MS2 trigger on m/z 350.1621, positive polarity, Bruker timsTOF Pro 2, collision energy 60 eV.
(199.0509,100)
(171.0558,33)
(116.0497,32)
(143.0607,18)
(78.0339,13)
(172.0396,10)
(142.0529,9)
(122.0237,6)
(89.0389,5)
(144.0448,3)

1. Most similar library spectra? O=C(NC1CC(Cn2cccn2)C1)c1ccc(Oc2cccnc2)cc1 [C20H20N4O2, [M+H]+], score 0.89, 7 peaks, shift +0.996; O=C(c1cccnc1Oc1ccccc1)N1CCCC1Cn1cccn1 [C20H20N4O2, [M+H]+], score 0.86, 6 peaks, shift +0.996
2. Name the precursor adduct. [M+H]+
3. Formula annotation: C19H19N5O2
4. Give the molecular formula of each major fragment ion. 199.0509 C11H7N2O2+, 171.0558 C10H7N2O+, 116.0497 C8H6N+
5. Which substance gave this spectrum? 3-[3-(1H-pyrazol-1-yl)piperidine-1-carbonyl]-2-(pyridin-3-yloxy)pyridine
6. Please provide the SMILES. O=C(c1cccnc1Oc1cccnc1)N1CCCC(n2cccn2)C1
